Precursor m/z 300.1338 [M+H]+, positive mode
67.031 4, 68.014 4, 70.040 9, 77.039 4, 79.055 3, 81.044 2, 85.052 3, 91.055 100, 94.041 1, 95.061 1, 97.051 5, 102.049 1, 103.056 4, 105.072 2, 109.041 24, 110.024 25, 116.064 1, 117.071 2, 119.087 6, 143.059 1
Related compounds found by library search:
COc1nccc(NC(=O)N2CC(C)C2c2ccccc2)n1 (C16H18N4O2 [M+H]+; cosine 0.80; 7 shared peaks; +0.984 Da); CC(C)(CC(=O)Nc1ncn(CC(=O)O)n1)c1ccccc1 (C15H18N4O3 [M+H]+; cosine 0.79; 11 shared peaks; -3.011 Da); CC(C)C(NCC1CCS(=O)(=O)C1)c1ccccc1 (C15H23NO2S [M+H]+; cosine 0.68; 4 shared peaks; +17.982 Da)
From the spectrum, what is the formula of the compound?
C16H17N3O3
SMILES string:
Cc1ccccc1C1C(=O)NCCN1C(=O)c1ncoc1C
Which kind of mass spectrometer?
Bruker timsTOF Pro 2
Energy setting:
60 eV
CCS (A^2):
247.9
